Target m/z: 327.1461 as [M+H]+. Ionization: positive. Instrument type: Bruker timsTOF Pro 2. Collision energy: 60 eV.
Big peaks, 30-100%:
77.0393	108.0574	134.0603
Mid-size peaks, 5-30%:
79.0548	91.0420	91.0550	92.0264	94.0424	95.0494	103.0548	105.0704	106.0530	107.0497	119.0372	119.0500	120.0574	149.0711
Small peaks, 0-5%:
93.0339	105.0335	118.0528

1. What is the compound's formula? C17H18N4O3
2. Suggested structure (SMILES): COc1cccc(-c2nnn(CC(O)COc3ccccc3)n2)c1
